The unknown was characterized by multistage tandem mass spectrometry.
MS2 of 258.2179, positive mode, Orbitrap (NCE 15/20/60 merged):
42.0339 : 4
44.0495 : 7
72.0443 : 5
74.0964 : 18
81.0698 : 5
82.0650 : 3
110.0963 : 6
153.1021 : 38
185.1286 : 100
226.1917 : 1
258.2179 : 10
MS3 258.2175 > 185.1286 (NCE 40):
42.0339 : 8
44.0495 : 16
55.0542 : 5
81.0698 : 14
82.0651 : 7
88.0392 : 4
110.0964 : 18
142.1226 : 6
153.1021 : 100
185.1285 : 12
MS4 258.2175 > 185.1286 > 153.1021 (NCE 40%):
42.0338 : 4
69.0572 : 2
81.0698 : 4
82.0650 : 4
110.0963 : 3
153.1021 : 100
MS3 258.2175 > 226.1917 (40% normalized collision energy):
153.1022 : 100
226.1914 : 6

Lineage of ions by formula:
C13H28N3O2+ -(C4H11N)-> C9H17N2O2+ -(CH4O)-> C8H13N2O+
C13H28N3O2+ -(CH4O)-> C12H24N3O+
What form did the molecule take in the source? [M+H]+. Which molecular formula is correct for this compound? C13H27N3O2. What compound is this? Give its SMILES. CCN(CC)C(=O)NCC1(COC)CCNCC1.
